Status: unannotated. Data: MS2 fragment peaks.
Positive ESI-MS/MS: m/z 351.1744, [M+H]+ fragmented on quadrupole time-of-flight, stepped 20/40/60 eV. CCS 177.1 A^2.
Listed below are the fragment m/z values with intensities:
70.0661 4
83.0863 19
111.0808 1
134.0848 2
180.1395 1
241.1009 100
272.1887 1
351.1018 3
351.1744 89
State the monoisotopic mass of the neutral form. 350.1664
Parent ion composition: C18H27N2O3S+
Identify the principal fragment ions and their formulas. 241.1009 C11H17N2O2S+, 83.0863 C6H11+, 70.0661 C4H8N+
m/z 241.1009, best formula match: C11H17N2O2S+
The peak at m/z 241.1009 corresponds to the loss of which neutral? C7H10O
Do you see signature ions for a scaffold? 70.0661 = pyrrolinium (proline/pyrrolidine immonium)
Formula: C18H26N2O3S
Degree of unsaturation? 7
What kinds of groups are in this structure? amide, sulfone, aniline nitrogen, benzene ring, pyrrolidine
Structure, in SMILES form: CS(=O)(=O)c1ccccc1NC1CCN(C(=O)C2CCCCC2)C1
Name: 1-cyclohexanecarbonyl-N-(2-methanesulfonylphenyl)pyrrolidin-3-amine
